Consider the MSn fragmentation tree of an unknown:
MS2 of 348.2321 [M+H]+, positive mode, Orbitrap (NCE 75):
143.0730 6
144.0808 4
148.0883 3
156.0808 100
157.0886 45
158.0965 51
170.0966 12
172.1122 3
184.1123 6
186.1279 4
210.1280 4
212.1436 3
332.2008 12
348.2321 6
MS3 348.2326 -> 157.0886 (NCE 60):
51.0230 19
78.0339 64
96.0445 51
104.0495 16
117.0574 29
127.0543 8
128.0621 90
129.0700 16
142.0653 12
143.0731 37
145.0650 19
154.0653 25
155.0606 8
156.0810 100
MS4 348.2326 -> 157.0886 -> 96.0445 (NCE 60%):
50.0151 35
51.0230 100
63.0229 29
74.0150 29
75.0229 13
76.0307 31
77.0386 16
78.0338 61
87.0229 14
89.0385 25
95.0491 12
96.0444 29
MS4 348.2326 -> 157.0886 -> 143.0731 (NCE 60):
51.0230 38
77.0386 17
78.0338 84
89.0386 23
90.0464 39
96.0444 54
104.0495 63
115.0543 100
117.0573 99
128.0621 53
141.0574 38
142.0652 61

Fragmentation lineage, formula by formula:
C24H30NO+ -(C13H19O)-> C11H11N+ -(CH2)-> C10H9N+
formula: C24H29NO
class: Androstane steroids
smiles: C12(C)CCC(=O)C=C1CCC1C2CCC2(C)C(c3cccnc3)=CCC12
